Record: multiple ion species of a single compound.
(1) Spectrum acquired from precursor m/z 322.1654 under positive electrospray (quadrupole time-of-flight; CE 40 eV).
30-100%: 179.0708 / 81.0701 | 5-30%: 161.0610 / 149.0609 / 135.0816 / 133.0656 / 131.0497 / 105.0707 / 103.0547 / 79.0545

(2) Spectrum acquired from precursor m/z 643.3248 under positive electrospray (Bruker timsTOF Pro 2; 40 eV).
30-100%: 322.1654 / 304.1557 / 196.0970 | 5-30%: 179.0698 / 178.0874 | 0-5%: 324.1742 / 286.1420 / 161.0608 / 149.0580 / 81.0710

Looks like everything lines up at 321.1581 from 322.1654 as [M+H]+, 321.1588 from 643.3248 as [2M+H]+ neutral.
State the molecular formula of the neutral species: C17H23NO5. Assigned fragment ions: from the [M+H]+ precursor, 179.0708 C10H11O3+; 161.0610 C10H9O2+; 105.0707 C8H9+; 81.0701 C6H9+; 79.0545 C6H7+. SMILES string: COc1cc(C(=O)O)ccc1CCNC(=O)C1CCC(O)CC1.
